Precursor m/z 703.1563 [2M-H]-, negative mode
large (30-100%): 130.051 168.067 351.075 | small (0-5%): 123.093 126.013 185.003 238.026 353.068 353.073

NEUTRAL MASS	352.0826
FORMULA	C16H17ClN2O5
SMILES	O=C(O)C1CN(C(=O)C2CC(=O)N(c3ccccc3Cl)C2)CCO1
INSTRUMENT	Bruker timsTOF Pro 2
COLLISION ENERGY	60 eV
CCS	261.1
